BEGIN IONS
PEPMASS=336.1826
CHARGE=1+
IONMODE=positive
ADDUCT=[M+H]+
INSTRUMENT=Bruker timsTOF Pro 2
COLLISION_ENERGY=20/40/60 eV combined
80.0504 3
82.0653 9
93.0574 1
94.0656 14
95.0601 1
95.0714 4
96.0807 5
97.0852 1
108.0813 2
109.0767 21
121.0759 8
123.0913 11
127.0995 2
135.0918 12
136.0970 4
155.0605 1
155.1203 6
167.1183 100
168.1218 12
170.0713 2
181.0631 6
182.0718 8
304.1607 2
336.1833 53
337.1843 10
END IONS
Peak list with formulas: 167.1183 C9H15N2O+; 109.0767 C6H9N2+; 94.0656 C6H8N+. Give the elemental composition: C19H21N5O. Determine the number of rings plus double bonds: 12. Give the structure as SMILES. c12ccccc1c(NCc1c(C)nn(CCOC)c1C)cc(C#N)n2.
